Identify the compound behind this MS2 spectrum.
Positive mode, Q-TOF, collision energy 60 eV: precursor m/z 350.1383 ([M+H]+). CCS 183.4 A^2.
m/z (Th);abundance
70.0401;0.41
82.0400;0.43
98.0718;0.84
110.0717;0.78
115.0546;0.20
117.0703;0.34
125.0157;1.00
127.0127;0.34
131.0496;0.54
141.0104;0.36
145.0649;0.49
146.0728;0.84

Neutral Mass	349.1306
Fragments	125.0157 C7H6Cl+, 110.0717 C5H8N3+, 98.0718 C4H8N3+
Diagnostic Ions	125.0157 = chlorobenzyl
Formula	C16H20ClN5O2
Rdbe	9
Groups	urea, benzene ring, aryl chloride
Smiles	CCn1cnnc1CNC(=O)NC1CCCOc2cc(Cl)ccc21
